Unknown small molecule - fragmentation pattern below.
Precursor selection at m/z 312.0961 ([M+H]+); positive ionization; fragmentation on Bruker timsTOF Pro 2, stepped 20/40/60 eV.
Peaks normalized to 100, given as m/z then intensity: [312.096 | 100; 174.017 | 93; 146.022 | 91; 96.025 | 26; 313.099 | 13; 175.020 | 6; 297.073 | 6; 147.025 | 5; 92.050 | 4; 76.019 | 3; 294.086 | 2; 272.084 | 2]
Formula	C14H12F3N3O2
Groups	amide, methoxy, pyridine, trifluoromethyl
Smiles	COc1ncc(C)cc1NC(=O)c1cccnc1C(F)(F)F
Name	N-(2-methoxy-5-methylpyridin-3-yl)-2-(trifluoromethyl)pyridine-3-carboxamide
